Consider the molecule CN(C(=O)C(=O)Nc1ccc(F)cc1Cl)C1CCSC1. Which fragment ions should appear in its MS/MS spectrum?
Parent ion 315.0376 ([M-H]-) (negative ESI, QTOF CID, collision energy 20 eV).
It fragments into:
* 116.0540 <51>
* 144.0008 <45>
* 169.9810 <247>
* 269.0504 <81>
* 281.0504 <578>
* 315.0381 <1000>
CCS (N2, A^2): 169.8
